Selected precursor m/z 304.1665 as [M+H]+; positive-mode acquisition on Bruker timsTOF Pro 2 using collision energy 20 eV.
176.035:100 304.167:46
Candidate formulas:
C16H21N3O3 (+3.1 ppm), C10H23F2N3O5 (-4.5 ppm), C12H25F3NO2P (+5.7 ppm); 21 CHNOPSFCl formulas within 10 ppm
Formula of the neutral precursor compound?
C16H21N3O3
Assign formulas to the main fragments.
176.035 C9H6NO3+
Predicted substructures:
amide, lactam, tertiary amine, benzene ring, piperazine
Predicted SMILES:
N1C(=O)COc2c1cccc2C(=O)N1CCN(C)CC1CC
